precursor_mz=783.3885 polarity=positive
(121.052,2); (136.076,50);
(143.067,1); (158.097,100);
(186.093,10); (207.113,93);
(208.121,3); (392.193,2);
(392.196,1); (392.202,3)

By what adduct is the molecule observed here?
[2M+H]+
Based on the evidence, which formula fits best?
C23H25N3O3
Annotated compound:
2-(7-ethyl-1H-indol-3-yl)-N-[1-(2-methoxyphenyl)-2-oxopyrrolidin-3-yl]acetamide
Deduced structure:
C1CC(NC(=O)Cc2c[nH]c3c(CC)cccc23)C(=O)N1c1ccccc1OC
Instrument:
Bruker timsTOF Pro 2
CE:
60 eV
